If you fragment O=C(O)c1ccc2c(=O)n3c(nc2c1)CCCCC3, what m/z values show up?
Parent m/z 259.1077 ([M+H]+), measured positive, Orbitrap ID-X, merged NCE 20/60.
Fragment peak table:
55.0541 109; 164.0341 61; 188.0341 44; 204.0528 178; 205.0607 46; 217.0606 192; 229.0607 29; 259.1072 999
